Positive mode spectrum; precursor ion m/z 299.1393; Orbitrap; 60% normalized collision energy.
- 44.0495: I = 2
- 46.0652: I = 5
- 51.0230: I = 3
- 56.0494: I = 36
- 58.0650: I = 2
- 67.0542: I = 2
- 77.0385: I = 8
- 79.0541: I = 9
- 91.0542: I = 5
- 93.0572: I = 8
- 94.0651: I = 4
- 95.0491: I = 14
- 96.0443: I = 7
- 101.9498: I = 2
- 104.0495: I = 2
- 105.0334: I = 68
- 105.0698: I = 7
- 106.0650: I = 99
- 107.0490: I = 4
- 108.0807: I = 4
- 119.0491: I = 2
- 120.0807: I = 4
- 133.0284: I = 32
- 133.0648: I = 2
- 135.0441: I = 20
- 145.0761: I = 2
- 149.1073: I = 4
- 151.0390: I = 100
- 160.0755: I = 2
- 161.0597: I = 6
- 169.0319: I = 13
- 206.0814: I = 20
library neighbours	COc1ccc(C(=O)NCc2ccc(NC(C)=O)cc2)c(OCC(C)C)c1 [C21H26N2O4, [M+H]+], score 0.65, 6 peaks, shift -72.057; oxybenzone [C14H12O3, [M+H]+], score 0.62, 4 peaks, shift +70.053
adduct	[M+H]+
candidate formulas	C9H20ClFN6O2 (0.0 ppm), C17H18N2O3 (+0.9 ppm), C14H19FN2O4 (-2.9 ppm), C9H22N4O5S (+3.1 ppm); 16 CHNOPSFCl formulas within 5 ppm
formula	C17H18N2O3
fragments	206.0814 C11H12NO3+, 151.0390 C8H7O3+, 135.0441 C8H7O2+, 133.0284 C8H5O2+, 106.0650 C7H8N+, 105.0334 C7H5O+, 95.0491 C6H7O+, 56.0494 C3H6N+
groups	carboxylic acid, tertiary amine, benzene ring, pyridine
smiles	O=C(O)c1cccc2c1OCCN(CCc1cccnc1)C2
name	4-[2-(pyridin-3-yl)ethyl]-2,3,4,5-tetrahydro-1,4-benzoxazepine-9-carboxylic acid
